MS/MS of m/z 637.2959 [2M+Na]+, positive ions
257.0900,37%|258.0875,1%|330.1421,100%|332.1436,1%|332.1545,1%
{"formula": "C15H21N3O4", "fragments": "330.1421 C15H21N3NaO4+, 257.0900 C12H14N2NaO3+", "name": "2-[3-hydroxy-1-(2-methoxypyridine-3-carbonyl)piperidin-3-yl]-N-methylacetamide", "smiles": "CNC(=O)CC1(O)CCCN(C(=O)c2cccnc2OC)C1", "instrument": "Bruker timsTOF Pro 2", "collision_energy": "60 eV", "ccs": "239.1"}
